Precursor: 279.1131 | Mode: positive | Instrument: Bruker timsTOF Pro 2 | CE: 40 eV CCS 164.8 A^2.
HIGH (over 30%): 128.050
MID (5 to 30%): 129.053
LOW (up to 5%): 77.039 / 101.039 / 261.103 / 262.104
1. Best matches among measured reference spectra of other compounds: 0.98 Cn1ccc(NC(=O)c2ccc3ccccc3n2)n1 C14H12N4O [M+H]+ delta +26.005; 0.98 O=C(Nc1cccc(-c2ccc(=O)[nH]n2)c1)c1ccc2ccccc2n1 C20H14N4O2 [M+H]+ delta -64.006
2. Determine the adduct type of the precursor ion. [M+H]+
3. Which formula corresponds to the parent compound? C17H14N2O2
4. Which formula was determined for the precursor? C17H15N2O2+
5. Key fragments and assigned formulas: 261.103 C17H13N2O+; 128.050 C9H6N+
6. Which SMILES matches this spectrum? COc1ccc(NC(=O)c2nccc3ccccc23)cc1
